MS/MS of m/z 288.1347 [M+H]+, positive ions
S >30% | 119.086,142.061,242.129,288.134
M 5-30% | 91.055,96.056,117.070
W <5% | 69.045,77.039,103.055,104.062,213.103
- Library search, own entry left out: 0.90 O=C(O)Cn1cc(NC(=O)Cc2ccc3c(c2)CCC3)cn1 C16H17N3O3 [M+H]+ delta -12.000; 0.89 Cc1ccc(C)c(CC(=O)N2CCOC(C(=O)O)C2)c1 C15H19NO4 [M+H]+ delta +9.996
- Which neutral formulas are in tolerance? C8H23ClN5O2P (-1.3 ppm), C15H17N3O3 (+1.5 ppm), C9H19F2N3O5 (-6.5 ppm), C15H17F4N (-8.0 ppm), C9H22ClN3O5 (+9.1 ppm); 28 CHNOPSFCl formulas within 10 ppm
- Top-ranked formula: C15H17N3O3
- Losses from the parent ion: CH2O2 (formic acid (or H2O + CO)) to 242.129
- Give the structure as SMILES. Cc1cc(C)cc(CC(=O)Nc2cnn(CC(=O)O)c2)c1
- Instrument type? Bruker timsTOF Pro 2
- Which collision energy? stepped 20/40/60 eV
- CCS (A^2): 177.8
